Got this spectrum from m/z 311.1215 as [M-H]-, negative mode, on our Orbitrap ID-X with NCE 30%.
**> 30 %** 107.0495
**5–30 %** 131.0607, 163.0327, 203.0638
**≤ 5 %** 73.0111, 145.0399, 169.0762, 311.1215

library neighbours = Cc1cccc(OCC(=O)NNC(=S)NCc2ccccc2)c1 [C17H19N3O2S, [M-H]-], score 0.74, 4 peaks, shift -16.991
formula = C18H20N2OS
precursor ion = C18H19N2OS-
smiles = Cc1cccc(OCCCSCc2nc3ccccc3[nH]2)c1
